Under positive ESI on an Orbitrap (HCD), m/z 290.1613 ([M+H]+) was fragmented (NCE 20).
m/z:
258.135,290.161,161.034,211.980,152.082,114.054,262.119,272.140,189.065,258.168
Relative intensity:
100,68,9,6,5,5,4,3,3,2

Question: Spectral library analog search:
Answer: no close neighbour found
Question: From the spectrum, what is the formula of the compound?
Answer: C14H19N5O2
Question: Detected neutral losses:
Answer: CH4O (methanol) to 258.135
Question: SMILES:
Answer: COc1cc(C)nc(N2CC(OC)(c3ccnn3C)C2)n1
